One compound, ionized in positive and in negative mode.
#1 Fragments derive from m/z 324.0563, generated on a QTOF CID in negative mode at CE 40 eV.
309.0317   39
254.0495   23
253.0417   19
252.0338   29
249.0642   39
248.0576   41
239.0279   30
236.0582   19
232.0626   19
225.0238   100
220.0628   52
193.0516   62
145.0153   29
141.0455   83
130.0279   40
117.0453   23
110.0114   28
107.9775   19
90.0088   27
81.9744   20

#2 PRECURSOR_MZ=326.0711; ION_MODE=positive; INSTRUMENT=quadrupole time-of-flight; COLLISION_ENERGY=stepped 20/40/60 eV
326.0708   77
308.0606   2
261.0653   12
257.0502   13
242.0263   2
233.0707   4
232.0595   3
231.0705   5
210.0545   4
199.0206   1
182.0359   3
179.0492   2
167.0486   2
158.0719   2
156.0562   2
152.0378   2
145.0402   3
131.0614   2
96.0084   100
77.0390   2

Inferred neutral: 325.0636 from 324.0563 as [M-H]-; 325.0638 from 326.0711 as [M+H]+
formula	C15H11N5O2S
fragments	from the [M-H]- precursor, 309.0317 C14H7N5O2S-, 248.0576 C13H6N5O-, 232.0626 C13H6N5-, 225.0238 C11H5N4S-, 193.0516 C11H5N4-
smiles	CSc1nn(-c2ccccc2)c(NC(=O)c2cocn2)c1C#N
